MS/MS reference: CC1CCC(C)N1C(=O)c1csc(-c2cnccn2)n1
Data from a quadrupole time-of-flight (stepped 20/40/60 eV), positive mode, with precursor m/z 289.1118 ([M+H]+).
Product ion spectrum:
190.0080/999 C8H4N3OS+, 289.1122/660 C14H17N4OS+, 162.0129/280 C7H4N3S+, 207.0339/183 C8H7N4OS+, 233.0497/167 C10H9N4OS+, 123.0019/110 C5H3N2S+, 135.0022/77 C6H3N2S+, 79.0293/76 C4H3N2+, 192.0045/66, 83.0859/37 C6H11+, 189.0239/29 C8H5N4S+
Ion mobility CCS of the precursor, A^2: 164.2
